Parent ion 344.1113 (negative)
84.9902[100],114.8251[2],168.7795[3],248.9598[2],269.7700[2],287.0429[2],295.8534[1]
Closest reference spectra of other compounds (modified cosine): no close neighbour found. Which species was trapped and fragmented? [M-H]-. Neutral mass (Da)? 345.1188. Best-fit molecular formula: C16H18F3NO4. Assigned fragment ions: 84.9902 CF3O-. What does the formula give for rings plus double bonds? 7. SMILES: O=C(O)C1CCN(C(=O)CCc2ccccc2OC(F)(F)F)CC1. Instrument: Bruker timsTOF Pro 2. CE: 60 eV. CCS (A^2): 188.9.
